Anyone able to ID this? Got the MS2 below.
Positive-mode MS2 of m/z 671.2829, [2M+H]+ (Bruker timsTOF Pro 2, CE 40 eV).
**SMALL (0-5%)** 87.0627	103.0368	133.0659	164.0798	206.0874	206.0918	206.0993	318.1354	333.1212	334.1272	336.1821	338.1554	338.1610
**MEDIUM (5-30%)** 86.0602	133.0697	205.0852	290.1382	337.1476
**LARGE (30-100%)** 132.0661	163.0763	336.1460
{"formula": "C17H21NO6", "smiles": "O=C(O)C1COCCN1C(=O)CCc1ccc2c(c1)OCCCO2"}
